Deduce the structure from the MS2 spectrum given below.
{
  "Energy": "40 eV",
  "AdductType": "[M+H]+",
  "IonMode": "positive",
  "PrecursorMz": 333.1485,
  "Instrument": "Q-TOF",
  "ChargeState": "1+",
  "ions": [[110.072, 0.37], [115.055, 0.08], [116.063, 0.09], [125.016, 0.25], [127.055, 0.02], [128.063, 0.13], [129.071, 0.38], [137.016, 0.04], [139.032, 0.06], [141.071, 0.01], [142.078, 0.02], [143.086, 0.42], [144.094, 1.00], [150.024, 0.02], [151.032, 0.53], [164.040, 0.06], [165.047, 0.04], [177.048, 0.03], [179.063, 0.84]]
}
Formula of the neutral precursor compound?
C17H21ClN4O
Substructures:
amide, benzene ring, aryl chloride
What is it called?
1-(3-chlorophenyl)-3-methyl-N-[1-(5-methyl-4H-1,2,4-triazol-3-yl)ethyl]cyclobutane-1-carboxamide
Translate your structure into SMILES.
C1C(C)CC1(C(=O)NC(C)c1nnc(C)[nH]1)c1cccc(Cl)c1
